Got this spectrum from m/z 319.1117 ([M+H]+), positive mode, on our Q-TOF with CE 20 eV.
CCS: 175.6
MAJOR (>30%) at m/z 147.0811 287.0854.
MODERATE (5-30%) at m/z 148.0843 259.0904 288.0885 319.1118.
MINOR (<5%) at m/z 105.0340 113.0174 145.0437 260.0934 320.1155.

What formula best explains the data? C16H18N2O3S
Translate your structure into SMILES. COCc1csc(NC(=O)C2(c3ccccc3)CCCO2)n1
